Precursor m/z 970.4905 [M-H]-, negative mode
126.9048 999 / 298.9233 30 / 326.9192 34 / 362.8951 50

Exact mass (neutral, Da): 971.4992
Composition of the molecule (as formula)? C20H4Cl4I4O5
Looking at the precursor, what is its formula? C20H3Cl4I4O5-
For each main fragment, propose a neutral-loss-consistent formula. 126.9048 I-
Are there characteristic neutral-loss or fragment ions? 126.9048 = iodide
Compound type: Organoheterocyclic compounds > Benzopyrans > 1-benzopyrans
Which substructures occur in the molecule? lactone, phenol, benzene ring, aryl chloride
Proposed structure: O=C1OC2(c3cc(I)c(O)c(I)c3Oc3c2cc(I)c(O)c3I)c2c(Cl)c(Cl)c(Cl)c(Cl)c21
What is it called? Rose Bengal lactone
MS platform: Orbitrap ID-X, MSn scans merged into one pseudo-MS2
Energy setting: NCE 20/30/40/60 merged
